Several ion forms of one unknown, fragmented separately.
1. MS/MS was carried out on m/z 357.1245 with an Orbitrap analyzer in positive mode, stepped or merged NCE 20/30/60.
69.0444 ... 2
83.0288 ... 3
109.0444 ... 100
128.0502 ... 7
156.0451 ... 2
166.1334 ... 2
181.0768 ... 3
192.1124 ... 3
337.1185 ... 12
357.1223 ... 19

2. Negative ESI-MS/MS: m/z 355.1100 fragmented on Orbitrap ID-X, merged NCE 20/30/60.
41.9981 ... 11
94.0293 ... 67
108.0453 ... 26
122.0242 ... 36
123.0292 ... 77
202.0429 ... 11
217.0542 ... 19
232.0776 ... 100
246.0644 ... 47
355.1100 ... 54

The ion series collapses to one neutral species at 356.1172 from 357.1245 as [M+H]+, 356.1173 from 355.1100 as [M-H]-.
What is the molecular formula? C19H17FN2O4
Fragmentation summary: from the [M+H]+ precursor, 337.1185 C19H17N2O4+, 109.0444 C7H6F+
Structure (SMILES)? Cn1cc(OCc2ccc(F)cc2)c(=O)cc1C(=O)NCc1ccco1
